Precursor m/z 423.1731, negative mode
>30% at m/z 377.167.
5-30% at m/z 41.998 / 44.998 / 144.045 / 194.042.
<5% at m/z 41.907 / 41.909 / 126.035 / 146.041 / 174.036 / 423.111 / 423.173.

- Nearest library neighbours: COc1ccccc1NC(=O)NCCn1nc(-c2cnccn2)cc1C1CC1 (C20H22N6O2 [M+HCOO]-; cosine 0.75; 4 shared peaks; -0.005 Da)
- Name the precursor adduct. [M+HCOO]-
- What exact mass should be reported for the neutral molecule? 378.1755
- Molecular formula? C20H24F2N2O3
- For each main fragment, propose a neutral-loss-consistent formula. 377.167 C20H23F2N2O3-, 194.042 C10H6F2NO-, 144.045 C9H6NO-
- What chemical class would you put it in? Quinolines and derivatives / Quinoline carboxamides
- Identified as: HPGDS inhibitor 2
- Deduced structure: CC(C)(O)C1CCC(NC(=O)c2cnc3cc(OC(F)F)ccc3c2)CC1
- MS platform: Orbitrap ID-X, MSn scans merged into one pseudo-MS2
- Which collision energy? stepped or merged NCE 15/20/40/60
